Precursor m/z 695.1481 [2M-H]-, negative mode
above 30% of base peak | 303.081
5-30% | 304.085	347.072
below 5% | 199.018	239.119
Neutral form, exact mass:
348.0780
Anyone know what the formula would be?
C16H16N2O5S
Formula, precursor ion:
C32H31N4O10S2-
In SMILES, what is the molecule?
NC(=O)c1ccc(S(=O)(=O)NCc2ccccc2CC(=O)O)cc1
Instrument:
Bruker timsTOF Pro 2
CE:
40 eV
Collision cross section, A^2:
239.6
